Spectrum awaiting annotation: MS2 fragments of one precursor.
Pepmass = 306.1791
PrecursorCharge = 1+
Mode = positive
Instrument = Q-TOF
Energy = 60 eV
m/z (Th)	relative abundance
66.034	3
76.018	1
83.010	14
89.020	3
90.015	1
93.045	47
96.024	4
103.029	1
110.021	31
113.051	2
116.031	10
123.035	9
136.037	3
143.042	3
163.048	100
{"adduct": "[M+H]+", "formula": "C14H22F3N3O", "smiles": "CC1(C)CC(NCc2cnn(CC(F)(F)F)c2)C(C)(C)O1"}
